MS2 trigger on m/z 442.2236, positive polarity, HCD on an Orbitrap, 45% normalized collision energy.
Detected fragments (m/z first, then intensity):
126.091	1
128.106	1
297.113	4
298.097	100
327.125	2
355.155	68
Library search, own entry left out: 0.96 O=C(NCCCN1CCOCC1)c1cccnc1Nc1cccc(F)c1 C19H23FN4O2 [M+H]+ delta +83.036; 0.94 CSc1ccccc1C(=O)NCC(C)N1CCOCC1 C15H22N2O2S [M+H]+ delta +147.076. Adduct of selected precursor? [M+H]+. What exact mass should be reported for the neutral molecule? 441.2165. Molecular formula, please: C26H27N5O2. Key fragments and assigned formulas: 355.155 C22H19N4O+, 298.097 C19H12N3O+, 297.113 C19H13N4+. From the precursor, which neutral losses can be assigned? C4H9NO (morpholine) to 355.155. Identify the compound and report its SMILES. O=C(NCCCN1CCOCC1)c1cc(-c2ccccc2)nc2n[nH]c(-c3ccccc3)c12. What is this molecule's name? N-[3-(MORPHOLIN-4-YL)PROPYL]-3,6-DIPHENYL-2H-PYRAZOLO[3,4-B]PYRIDINE-4-CARBOXAMIDE.
